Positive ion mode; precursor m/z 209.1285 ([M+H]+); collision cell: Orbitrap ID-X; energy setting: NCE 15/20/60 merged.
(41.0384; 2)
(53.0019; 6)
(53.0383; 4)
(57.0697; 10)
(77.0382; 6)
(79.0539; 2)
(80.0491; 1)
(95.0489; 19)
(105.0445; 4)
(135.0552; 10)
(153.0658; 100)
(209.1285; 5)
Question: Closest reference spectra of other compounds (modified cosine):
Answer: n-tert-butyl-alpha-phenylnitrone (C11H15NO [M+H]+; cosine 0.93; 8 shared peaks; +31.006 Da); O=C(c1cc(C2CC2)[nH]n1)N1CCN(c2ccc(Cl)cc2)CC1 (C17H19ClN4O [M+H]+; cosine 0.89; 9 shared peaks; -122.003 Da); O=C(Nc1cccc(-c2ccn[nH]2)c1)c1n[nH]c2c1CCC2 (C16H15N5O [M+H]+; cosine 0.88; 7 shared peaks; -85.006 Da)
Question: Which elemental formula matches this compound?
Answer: C11H16N2O2
Question: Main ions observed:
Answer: 153.0658 C7H9N2O2+; 135.0552 C7H7N2O+; 57.0697 C4H9+
Question: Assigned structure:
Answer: CC(C)(C)n1nc(C(=O)O)cc1C1CC1
Question: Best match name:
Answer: 1-tert-butyl-5-cyclopropyl-1H-pyrazole-3-carboxylic acid
